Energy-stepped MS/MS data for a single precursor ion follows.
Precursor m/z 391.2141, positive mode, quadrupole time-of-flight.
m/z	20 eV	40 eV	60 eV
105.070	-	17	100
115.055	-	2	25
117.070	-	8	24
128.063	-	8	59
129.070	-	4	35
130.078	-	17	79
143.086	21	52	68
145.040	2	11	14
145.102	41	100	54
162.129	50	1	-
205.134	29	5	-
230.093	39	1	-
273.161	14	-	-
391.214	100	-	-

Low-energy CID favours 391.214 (C23H27N4O2+), whereas high-energy CID favours 105.070 (C8H9+).
Q: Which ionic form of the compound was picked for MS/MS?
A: [M+H]+
Q: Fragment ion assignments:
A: 230.093 C12H12N3O2+; 205.134 C12H17N2O+; 162.129 C11H16N+; 145.102 C11H13+; 145.040 C8H5N2O+; 143.086 C11H11+; 130.078 C10H10+; 129.070 C10H9+
Q: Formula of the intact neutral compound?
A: C23H26N4O2
Q: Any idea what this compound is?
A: 3-[(4-methylphenyl)methyl]-N-[2-(3-phenyl-1,2,4-oxadiazol-5-yl)propyl]azetidine-1-carboxamide
Q: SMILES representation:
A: Cc1ccc(CC2CN(C(=O)NCC(C)c3nc(-c4ccccc4)no3)C2)cc1
